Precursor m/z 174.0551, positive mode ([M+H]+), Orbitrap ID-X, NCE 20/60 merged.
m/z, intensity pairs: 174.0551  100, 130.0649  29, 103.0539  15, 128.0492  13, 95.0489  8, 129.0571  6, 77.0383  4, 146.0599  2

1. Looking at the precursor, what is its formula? C10H8NO2+
2. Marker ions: 77.0383 = phenyl
3. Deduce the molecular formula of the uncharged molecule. C10H7NO2
4. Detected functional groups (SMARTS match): carboxylic acid; benzene ring; pyridine
5. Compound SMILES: O=C(O)c1ccc2ncccc2c1
6. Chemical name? Quinoline-6-carboxylic acid
